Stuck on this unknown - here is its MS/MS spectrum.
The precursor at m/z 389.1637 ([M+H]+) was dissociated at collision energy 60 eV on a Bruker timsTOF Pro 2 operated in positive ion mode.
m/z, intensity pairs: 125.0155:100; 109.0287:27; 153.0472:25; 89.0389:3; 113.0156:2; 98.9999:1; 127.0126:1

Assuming [M+H]+, what neutral mass results? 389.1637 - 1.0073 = 388.1564 Da.
Elemental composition C21H25ClN2O3 (+2.7 ppm, RDBE 10), picked from 113 formulas within 10 ppm.
The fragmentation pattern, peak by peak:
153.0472 C9H10Cl+, loss of C12H16N2O3
125.0155 C7H6Cl+, loss of C14H20N2O3; chlorobenzyl
109.0287 C6H5O2+, loss of C15H21ClN2O
Cleaved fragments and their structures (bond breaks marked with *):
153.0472 *C(C)(C)c1cccc(Cl)c1
109.0287 *C(=O)c1ccoc1C
It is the C21H25ClN2O3 compound drawn as Cc1occc1C(=O)NC1CCN(C(=O)C(C)(C)c2cccc(Cl)c2)CC1.
